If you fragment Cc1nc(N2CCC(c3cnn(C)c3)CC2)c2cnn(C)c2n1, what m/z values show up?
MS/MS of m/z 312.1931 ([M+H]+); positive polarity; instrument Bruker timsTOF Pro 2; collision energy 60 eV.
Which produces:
147.0671 100
176.0937 46
95.0610 11
120.0561 8
108.0557 7
135.0671 7
149.0823 6
80.0498 6
202.1095 6
122.0717 6
94.0657 5
106.0406 5
93.0450 5
121.0764 5
105.0449 5
122.0595 5
81.0452 4
94.0403 4
123.0668 3
107.0609 3
